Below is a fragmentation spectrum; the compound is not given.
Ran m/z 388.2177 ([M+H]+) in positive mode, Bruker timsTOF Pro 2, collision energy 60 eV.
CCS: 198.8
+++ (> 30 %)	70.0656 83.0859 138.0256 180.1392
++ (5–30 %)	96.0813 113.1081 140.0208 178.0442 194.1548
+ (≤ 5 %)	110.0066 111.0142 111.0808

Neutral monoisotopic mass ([M+H]+): 388.2177 - 1.0073 = 387.2104 Da
Formula: C20H29N5OS, +2.9 ppm, RDBE 9 (one of 55 candidates at 10 ppm).
Assign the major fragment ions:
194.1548 C12H20NO+, loss of C8H10N4S
180.1392 C11H18NO+, loss of C9H12N4S
178.0442 C8H8N3S+, loss of C12H22N2O
138.0256 C6H6N2S+, loss of C14H24N3O
113.1081 C6H13N2+, loss of C14H17N3OS
111.0142 C5H5NS+, loss of C15H25N4O
96.0813 C6H10N+, loss of C14H20N4OS
83.0859 C6H11+, loss of C14H19N5OS
70.0656 C4H8N+, loss of C16H22N4OS
Annotated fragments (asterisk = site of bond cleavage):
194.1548 *CCC(CC*)NC(=O)C1CCCCC1
178.0442 *Cc1nc(-c2cnn(C)c2)cs1
113.1081 *CN1CCC(N*)CC1
96.0813 *CN1CCC(*)CC1
The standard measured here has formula C20H29N5OS and structure Cn1cc(-c2csc(CN3CCC(NC(=O)C4CCCCC4)CC3)n2)cn1.
Be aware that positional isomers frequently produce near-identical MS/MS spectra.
